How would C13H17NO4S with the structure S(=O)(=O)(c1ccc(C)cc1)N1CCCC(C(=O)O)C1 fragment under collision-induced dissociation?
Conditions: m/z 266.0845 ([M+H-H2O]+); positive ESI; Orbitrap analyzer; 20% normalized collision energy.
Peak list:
**MEDIUM (5 to 30%)** 83.073 109.065 126.055 186.129
**LARGE (over 30%)** 155.017 184.044 238.091
